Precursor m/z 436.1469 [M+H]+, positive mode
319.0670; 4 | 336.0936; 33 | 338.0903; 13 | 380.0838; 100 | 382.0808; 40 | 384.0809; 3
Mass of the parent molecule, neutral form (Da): 435.1383
Which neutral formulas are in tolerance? C17H29Cl2F2NO5 (+1.2 ppm), C21H26ClN3O3S (+2.9 ppm), C13H21F4N5O7 (+4.4 ppm), C12H27FN5O7PS (+10.0 ppm); 208 CHNOPSFCl formulas within 10 ppm
Q: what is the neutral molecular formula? C21H26ClN3O3S
Structure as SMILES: c1(-c2nc(C(=O)N3CC(CNC(=O)OC(C)(C)C)CC3C)cs2)ccc(Cl)cc1
Which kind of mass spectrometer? Bruker timsTOF Pro 2
Collision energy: 20 eV
CCS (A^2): 206.7
